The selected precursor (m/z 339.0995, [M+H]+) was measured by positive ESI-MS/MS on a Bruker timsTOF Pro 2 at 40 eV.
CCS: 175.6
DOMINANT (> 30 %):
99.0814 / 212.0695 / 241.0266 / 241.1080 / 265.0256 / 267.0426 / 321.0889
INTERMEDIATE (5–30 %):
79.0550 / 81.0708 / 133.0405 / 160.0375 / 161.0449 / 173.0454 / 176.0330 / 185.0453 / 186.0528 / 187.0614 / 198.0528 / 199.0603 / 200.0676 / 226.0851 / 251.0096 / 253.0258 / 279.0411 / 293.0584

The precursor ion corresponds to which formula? C13H18F3N2O3S+. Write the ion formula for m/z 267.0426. C9H10F3N2O2S+. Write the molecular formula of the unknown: C13H17F3N2O3S. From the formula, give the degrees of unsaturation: 5. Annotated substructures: aniline nitrogen, sulfonamide, benzene ring, trifluoromethyl. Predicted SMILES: CC(Nc1ccc(S(N)(=O)=O)c(C(F)(F)F)c1)C1CCCO1.
